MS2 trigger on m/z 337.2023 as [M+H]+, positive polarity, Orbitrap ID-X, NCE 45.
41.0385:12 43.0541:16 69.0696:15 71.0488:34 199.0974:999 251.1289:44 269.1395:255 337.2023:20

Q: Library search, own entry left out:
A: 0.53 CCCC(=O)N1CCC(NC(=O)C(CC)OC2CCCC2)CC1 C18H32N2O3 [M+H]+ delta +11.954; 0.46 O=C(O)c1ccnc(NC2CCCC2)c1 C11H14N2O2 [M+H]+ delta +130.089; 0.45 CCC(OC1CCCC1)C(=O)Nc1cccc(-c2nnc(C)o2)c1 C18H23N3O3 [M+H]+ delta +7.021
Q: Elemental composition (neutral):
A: C20H24N4O
Q: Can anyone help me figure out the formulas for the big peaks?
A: 269.1395 C15H17N4O+, 251.1289 C15H15N4+, 199.0974 C11H11N4+
Q: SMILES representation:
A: CCCc1nc(-c2cc3ccc(C)cc3nc2NC2CCCC2)no1
